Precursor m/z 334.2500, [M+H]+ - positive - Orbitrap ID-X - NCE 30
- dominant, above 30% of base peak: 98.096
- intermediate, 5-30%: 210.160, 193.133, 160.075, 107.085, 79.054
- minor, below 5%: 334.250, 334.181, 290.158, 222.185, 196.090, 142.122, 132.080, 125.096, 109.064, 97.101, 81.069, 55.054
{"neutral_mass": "333.2416", "precursor_ion": "C19H32N3O2+", "fragments": "193.133 C11H17N2O+; 160.075 C10H10NO+; 107.085 C8H11+; 98.096 C6H12N+; 79.054 C6H7+", "formula": "C19H31N3O2", "rdbe": "6", "smiles": "CC(C)c1noc(C2(NC(=O)CCC3CCCC3)CCCCC2)n1"}
